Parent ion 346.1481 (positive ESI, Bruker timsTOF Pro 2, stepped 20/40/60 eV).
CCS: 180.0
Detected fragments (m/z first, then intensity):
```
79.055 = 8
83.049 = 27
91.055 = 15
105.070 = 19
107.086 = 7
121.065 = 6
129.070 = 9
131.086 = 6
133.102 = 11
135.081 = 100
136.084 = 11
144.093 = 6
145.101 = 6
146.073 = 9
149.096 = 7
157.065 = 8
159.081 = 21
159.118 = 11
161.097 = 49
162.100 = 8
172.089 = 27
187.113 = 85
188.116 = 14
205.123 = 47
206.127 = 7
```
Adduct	[M+H]+
Neutral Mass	345.1399
Diagnostic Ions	91.055 = benzyl/tropylium
Formula	C19H23NO3S
Rdbe	9
Groups	amide, benzene ring, thiophene
Smiles	Cc1ccc(CNC(=O)Cc2cccs2)c(OCC2CCOC2)c1
